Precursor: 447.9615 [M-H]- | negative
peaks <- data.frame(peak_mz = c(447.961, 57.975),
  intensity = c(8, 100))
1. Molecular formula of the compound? C16H11ClF3N3OS3
2. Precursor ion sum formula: C16H10ClF3N3OS3-
3. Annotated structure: Cn1nc(C(F)(F)F)c(C=C2SC(=S)NC2=O)c1SCc1ccc(Cl)cc1
4. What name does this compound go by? ADAMTS-5 inhibitor
5. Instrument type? Orbitrap ID-X
6. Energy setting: 20% (normalized)
